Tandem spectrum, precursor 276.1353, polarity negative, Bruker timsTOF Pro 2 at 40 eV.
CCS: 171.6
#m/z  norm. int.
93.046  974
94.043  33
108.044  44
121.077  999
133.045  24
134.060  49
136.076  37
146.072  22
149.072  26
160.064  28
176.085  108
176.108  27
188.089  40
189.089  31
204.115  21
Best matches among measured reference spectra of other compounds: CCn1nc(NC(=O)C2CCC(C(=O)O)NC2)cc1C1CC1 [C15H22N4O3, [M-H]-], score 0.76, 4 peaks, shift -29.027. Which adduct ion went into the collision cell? [M-H]-. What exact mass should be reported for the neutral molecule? 277.1426. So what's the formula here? C14H19N3O3. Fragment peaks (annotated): 134.060 C8H8NO-; 121.077 C7H9N2-; 108.044 C6H6NO-. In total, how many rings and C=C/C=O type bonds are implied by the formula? 7. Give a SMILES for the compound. CC(C)c1ncncc1C(=O)N1CCC(C(=O)O)CC1.
